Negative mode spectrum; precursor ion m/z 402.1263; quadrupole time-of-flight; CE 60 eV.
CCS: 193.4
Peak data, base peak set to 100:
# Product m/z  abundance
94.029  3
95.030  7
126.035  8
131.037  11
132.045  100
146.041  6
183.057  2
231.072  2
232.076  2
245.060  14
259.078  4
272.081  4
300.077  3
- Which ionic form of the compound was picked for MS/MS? [M-H]-
- Enter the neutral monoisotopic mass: 403.1332
- Parent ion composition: C23H17FN3O3-
- Key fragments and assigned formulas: 272.081 C17H10N3O-, 146.041 C9H5FN-, 132.045 C8H6NO-, 131.037 C8H5NO-, 95.030 C6H4F-
- Write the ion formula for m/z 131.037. C8H5NO-
- Interpret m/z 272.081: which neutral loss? C6H7FO2
- Neutral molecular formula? C23H18FN3O3
- IHD? 16
- What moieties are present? lactam; phenol; benzene ring; furan; pyrazole; aryl fluoride
- Name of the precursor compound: 4-(2-fluorophenyl)-5-[(furan-2-yl)methyl]-3-(2-hydroxy-5-methylphenyl)-1H,4H,5H,6H-pyrrolo[3,4-c]pyrazol-6-one
- Identify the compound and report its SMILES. Cc1ccc(O)c(-c2n[nH]c3c2C(c2ccccc2F)N(Cc2ccco2)C3=O)c1
